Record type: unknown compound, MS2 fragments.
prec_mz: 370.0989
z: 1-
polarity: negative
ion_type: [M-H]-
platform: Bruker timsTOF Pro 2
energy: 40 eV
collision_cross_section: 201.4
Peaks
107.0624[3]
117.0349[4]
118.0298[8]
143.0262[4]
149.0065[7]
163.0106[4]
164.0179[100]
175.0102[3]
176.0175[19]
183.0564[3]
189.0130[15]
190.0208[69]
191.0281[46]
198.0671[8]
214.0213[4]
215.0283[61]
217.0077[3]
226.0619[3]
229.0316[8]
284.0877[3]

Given [M-H]-, one obtains M = 370.0989 + 1.0073 = 371.1062 Da.
Taking C17H17N5O3S from the 114 candidates at 10 ppm (+2.6 ppm error, RDBE 12).
Product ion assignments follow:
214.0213 C9H4N5S-, loss of C8H12O3
191.0281 C9H7N2OS-, loss of C8H9N3O2
190.0208 C7H4N5S-, loss of C10H12O3
189.0130 C9H5N2OS-, loss of C8H11N3O2
176.0175 C9H6NOS-, loss of C8H10N4O2
Q: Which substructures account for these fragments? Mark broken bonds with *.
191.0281 *Nc1nc(-c2cccc(O)c2)cs1
189.0130 *Nc1nc(-c2cccc(O)c2)cs1
176.0175 *c1nc(-c2cccc(O)c2)cs1
Candidate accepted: CC1(Cn2cc(C(=O)Nc3nc(-c4cccc(O)c4)cs3)nn2)COC1, C17H17N5O3S.
